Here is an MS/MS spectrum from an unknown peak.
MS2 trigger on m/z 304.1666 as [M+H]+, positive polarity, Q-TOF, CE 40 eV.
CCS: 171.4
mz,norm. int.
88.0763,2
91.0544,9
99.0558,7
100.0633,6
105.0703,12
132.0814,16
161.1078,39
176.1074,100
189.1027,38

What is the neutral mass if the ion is [M+H]+? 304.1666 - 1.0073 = 303.1593 Da.
22 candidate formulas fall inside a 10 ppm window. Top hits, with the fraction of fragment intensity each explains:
C16H21N3O3 +3.4 ppm, 99%
C10H22N7O2P +6.8 ppm, 99%
C9H18FN9O2 +8.5 ppm, 99%
Rather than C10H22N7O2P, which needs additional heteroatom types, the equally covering C16H21N3O3 is selected (+3.4 ppm, RDBE 8).
Fragment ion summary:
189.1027 C11H13N2O+, loss of C5H9NO2
176.1074 C11H14NO+, loss of C5H8N2O2
161.1078 C10H13N2+, loss of C6H9NO3
132.0814 C9H10N+, loss of C7H12N2O3
91.0544 C7H7+, loss of C9H15N3O3; benzyl/tropylium
Assign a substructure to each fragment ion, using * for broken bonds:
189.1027 *C(c1ccccc1)N1CCNC(=O)C1
91.0544 *C(*)c1ccccc1
Structure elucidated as O=C1CN(C(C(=O)N2CCOCC2)c2ccccc2)CCN1; its formula is C16H21N3O3.
Alternative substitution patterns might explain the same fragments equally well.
